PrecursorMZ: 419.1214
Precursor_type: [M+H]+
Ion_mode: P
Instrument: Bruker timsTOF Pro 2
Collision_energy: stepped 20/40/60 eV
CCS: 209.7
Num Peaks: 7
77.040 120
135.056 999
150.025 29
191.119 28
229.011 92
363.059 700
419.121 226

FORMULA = C19H22N4O3S2
NEUTRAL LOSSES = C4H8 (butene) to 363.059
DIAGNOSTIC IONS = 77.040 = phenyl
RDBE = 11
GROUPS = amide, sulfone, benzene ring, pyrazole, thiazole
SMILES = CC(C)(C)n1nc(C(=O)Nc2nc3ccc(S(C)(=O)=O)cc3s2)cc1C1CC1
NAME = 1-tert-butyl-5-cyclopropyl-N-(6-methanesulfonyl-1,3-benzothiazol-2-yl)-1H-pyrazole-3-carboxamide
